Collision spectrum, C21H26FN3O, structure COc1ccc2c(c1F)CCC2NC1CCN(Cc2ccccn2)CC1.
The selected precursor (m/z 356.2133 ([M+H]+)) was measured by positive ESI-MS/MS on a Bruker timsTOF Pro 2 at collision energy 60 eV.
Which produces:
strong (>30%): 109.045 [C7H6F+] 165.072 [C10H10FO+] 134.053 [C9H7F+] 150.048 125.041 [C7H6FO+]
medium (5-30%): 115.055 133.046 [C9H6F+] 117.071 135.061 [C9H8F+] 122.053 [C8H7F+] 149.040 [C9H6FO+] 92.050 91.055 145.066 [C10H9O+] 121.077 103.055
